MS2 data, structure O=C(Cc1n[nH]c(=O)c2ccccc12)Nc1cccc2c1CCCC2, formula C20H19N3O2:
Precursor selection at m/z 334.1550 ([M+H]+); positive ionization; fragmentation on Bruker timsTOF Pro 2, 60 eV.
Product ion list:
w up to 5%: m/z 161.0710 [C9H9N2O+],156.0812 [C11H10N+],130.0293 [C8H4NO+],129.0696 [C10H9+],128.0621 [C10H8+],116.0497 [C8H6N+],91.0543 [C7H7+]
m 5 to 30%: m/z 159.0555 [C9H7N2O+],131.0626,131.0490 [C9H7O+],130.0414,102.0465 [C8H6+]
s over 30%: m/z 103.0543 [C8H7+],77.0387 [C6H5+]
CCS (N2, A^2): 180.6
